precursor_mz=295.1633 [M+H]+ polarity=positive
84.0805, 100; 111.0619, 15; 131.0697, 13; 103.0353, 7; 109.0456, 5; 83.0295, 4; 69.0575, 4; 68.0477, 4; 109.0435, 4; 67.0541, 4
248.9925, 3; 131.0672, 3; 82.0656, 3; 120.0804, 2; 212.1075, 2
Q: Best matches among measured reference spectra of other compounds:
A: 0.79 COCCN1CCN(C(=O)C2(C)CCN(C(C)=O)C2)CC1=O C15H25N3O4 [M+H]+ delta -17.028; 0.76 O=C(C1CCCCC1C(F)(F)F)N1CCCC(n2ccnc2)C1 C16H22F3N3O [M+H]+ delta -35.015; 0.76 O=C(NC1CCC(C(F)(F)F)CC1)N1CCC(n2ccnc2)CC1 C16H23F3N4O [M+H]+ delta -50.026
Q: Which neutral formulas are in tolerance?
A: C13H21F3N2O2 (+1.7 ppm), C13H24F2N2OS (-5.8 ppm), C15H22N2O4 (-6.6 ppm); 20 CHNOPSFCl formulas within 10 ppm
Q: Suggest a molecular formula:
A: C13H21F3N2O2
Q: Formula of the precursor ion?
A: C13H22F3N2O2+
Q: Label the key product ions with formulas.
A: 103.0353 C5H5F2+, 84.0805 C5H10N+, 69.0575 C4H7N+
Q: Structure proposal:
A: CC1(O)CC(NC(=O)NC(C2CCCC2)C(F)(F)F)C1
Q: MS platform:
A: Bruker timsTOF Pro 2
Q: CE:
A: 40 eV
Q: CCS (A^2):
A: 166.2
